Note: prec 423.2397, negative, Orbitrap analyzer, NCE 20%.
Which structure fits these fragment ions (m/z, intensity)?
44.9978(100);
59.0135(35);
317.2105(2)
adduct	[M+HCOO]-
neutral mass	378.2406
precursor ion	C23H35O7-
fragments	59.0135 C2H3O2-; 44.9978 CHO2-
diagnostic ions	59.0135 = acetate or sugar cross-ring ion
formula	C22H34O5
rdbe	6
class	Prenol lipids / Terpene lactones
np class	Terpenoids; Diterpenoids; Labdane diterpenoids
groups	ester; lactone; alcohol
smiles	CC(=O)OC1CC(C)C(O)(CCC2=CC(=O)OC2)C2(C)CCCC(C)(C)C12
name	vitexilactone
reported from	Vitex rotundifolia, Vitex agnus-castus, Vitex trifolia, Vitex negundo
